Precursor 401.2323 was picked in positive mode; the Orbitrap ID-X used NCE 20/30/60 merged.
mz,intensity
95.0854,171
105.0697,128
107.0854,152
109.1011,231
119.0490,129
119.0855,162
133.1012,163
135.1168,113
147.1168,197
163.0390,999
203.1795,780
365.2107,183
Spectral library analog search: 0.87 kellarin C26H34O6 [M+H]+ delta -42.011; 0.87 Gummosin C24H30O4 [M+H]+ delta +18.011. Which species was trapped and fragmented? [M+H]+. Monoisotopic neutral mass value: 400.2250. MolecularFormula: C24H32O5. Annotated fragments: 365.2107 C24H29O3+, 203.1795 C15H23+, 163.0390 C9H7O3+, 147.1168 C11H15+, 133.1012 C10H13+, 119.0855 C9H11+, 109.1011 C8H13+, 95.0854 C7H11+. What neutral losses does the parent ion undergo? H4O2 (two waters) to 365.2107. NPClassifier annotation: Shikimates and Phenylpropanoids / Coumarins / Simple coumarins. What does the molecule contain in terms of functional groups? alcohol, benzene ring. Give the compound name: 7-[(2,6-dihydroxy-2,5,5,8a-tetramethyl-3,4,4a,6,7,8-hexahydro-1H-naphthalen-1-yl)methoxy]chromen-2-one. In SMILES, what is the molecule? CC1(O)CCC2C(C)(C)C(O)CCC2(C)C1COc1ccc2ccc(=O)oc2c1. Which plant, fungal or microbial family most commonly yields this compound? Apiaceae.
